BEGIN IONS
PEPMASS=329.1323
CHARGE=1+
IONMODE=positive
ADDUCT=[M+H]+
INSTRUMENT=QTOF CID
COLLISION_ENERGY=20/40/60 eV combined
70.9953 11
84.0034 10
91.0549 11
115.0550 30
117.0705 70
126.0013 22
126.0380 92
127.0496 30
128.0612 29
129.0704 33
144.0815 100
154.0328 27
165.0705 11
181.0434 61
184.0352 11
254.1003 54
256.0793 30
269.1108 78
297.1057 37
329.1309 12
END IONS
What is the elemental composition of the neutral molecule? C18H20N2O2S
SMILES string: COC(C)c1nc(C)c(C(=O)NC2C3Cc4ccccc4C32)s1
